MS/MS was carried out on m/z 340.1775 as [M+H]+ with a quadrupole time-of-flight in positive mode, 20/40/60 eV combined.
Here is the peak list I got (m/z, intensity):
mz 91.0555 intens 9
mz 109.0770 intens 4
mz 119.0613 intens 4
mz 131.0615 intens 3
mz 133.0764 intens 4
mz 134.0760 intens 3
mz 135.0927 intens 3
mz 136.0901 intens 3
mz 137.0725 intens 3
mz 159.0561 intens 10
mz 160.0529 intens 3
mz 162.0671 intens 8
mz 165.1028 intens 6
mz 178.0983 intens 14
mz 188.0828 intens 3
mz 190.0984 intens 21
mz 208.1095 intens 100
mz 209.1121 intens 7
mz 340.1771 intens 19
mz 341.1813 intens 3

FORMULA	C18H21N5O2
SMILES	CCn1ccnc1C1OCCC1Nc1nc(-c2ccc(C)cc2)no1
